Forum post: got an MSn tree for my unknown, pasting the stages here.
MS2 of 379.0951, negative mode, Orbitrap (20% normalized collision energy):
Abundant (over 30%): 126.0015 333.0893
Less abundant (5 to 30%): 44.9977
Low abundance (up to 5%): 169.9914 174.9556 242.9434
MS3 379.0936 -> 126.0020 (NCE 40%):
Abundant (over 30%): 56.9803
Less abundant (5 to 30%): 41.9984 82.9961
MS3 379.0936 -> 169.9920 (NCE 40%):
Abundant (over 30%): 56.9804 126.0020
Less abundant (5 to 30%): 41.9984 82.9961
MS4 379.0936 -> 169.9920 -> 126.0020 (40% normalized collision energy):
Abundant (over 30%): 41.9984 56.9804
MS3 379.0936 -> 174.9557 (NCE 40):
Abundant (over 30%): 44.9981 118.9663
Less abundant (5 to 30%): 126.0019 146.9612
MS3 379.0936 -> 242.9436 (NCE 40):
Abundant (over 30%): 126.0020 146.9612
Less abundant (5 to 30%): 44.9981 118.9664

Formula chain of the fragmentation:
C15H18F3N2O4S- -(C10H14F3NO3)-> C5H4NOS-
Identify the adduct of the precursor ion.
[M+HCOO]-
Formula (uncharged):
C14H17F3N2O2S
Top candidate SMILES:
NC(=O)c1ccc(C(=O)NCC2CCC(C(F)(F)F)CC2)s1
